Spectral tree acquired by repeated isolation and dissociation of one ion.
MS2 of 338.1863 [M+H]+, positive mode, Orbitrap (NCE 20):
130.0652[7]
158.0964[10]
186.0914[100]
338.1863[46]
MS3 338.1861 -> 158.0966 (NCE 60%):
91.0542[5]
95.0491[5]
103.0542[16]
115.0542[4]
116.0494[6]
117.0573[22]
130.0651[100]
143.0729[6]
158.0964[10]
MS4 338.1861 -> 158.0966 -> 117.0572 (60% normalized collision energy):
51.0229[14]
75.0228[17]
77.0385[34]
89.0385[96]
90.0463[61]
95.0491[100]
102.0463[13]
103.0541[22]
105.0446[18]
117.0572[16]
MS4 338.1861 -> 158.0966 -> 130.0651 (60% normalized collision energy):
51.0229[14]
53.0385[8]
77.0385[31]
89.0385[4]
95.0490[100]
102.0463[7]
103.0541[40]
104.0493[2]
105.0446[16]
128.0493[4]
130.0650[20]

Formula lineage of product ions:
C20H24N3O2+ -(C9H12N2O2)-> C11H12N+ -(C3H5)-> C8H7N+
C20H24N3O2+ -(C9H12N2O2)-> C11H12N+ -(C2H4)-> C9H8N+
Q: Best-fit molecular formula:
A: C20H23N3O2
Q: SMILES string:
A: CN(CCCc1cc(-c2ccccc2)no1)C(=O)C1(C#N)CCCC1
